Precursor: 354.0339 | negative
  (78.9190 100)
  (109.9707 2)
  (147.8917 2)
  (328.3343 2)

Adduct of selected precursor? [M-H]-. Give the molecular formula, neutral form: C15H18BrNO4. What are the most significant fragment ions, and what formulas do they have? 78.9190 Br-. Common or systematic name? 2-{4-[3-(3-bromophenyl)propanoyl]morpholin-2-yl}acetic acid. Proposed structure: O=C(O)CC1CN(C(=O)CCc2cccc(Br)c2)CCO1. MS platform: Bruker timsTOF Pro 2. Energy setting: 60 eV. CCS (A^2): 184.6.
